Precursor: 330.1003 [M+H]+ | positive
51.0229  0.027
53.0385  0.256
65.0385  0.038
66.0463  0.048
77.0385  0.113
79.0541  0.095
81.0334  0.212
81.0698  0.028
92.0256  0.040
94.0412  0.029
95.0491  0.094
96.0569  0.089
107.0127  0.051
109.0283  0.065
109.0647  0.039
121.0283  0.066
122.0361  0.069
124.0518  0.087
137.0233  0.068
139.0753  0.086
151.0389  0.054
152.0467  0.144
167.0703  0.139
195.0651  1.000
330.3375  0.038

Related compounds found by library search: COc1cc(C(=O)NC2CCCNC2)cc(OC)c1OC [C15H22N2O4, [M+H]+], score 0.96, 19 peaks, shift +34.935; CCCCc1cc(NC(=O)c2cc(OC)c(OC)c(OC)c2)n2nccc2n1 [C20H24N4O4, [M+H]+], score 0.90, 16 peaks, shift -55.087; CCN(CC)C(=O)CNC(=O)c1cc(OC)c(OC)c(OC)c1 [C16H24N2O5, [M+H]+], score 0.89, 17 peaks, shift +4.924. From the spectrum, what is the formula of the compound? C14H19NO6S. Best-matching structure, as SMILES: COc1cc(C(=O)NC2CCS(=O)(=O)C2)cc(OC)c1OC. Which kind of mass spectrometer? Orbitrap ID-X, MSn scans merged into one pseudo-MS2. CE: stepped or merged NCE 15/20/40/60.
